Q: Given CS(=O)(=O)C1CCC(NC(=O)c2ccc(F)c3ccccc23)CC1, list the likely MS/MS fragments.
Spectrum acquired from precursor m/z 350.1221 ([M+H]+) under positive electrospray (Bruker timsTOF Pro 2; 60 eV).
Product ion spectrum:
| m/z | intensity % | Annotation |
| --- | --- | --- |
| 145.0454 | 100 | C10H6F+ |
| 173.0410 | 33 |  |
| 125.0394 | 8 |  |
| 147.0614 | 3 | C10H8F+ |
CCS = 179.8
